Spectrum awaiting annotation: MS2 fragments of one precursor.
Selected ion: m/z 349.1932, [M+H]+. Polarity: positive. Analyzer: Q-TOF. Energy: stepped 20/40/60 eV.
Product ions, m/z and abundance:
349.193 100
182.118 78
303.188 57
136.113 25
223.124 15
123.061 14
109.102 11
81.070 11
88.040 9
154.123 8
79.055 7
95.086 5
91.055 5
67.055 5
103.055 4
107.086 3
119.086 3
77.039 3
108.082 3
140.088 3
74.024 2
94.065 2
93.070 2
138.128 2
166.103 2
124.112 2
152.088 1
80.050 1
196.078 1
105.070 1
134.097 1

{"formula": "C19H25FN2O3", "smiles": "C(CNC(=O)CN1C(C(=O)O)CC2CCCCC21)c1ccc(F)cc1"}
